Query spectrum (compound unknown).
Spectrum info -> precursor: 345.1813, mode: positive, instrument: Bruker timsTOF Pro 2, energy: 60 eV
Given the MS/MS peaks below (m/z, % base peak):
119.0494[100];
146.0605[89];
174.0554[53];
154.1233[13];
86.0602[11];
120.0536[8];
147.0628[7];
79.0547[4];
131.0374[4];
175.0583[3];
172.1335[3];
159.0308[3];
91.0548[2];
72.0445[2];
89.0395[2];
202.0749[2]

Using [M+H]+, the arithmetic 345.1813 - 1.0073 gives 344.1740 Da for M.
My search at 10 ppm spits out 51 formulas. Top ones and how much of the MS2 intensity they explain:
C19H24N2O4 +1.2 ppm, 94%
C13H25N6O3P +4.2 ppm, 82%
C12H21FN8O3 +5.7 ppm, 81%
Taking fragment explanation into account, C19H24N2O4 ranks highest (+1.2 ppm; RDBE 9).
Fragment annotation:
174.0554 C10H8NO2+, loss of C9H17NO2
154.1233 C9H16NO+, loss of C10H9NO3
146.0605 C9H8NO+, loss of C10H17NO3
86.0602 C4H8NO+, loss of C15H17NO3
79.0547 C6H7+, loss of C13H18N2O4
Give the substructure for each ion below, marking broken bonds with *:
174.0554 *C(=O)c1cc2cc(OC)ccc2[nH]1
154.1233 *C1CCCC1C1COCCN1*
146.0605 *c1cc2cc(OC)ccc2[nH]1
86.0602 *C1COCCN1*
Identification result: 2-[4-(5-methoxy-1H-indole-2-carbonyl)morpholin-3-yl]cyclopentan-1-ol (C19H24N2O4) with SMILES COc1ccc2[nH]c(C(=O)N3CCOCC3C3CCCC3O)cc2c1.
